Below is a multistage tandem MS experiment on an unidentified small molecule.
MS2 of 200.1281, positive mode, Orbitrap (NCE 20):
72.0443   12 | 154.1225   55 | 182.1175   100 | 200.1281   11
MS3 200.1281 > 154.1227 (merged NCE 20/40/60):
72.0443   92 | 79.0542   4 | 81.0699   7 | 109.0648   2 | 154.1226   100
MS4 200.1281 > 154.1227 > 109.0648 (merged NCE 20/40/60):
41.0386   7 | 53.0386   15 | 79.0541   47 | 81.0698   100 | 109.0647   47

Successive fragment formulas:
C10H18NO3+ -(CH2O2)-> C9H16NO+ -(C2H7N)-> C7H9O+
Ionized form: [M+H]+. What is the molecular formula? C10H17NO3. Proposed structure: CN(C)C(=O)C1CCC(C(=O)O)CC1.
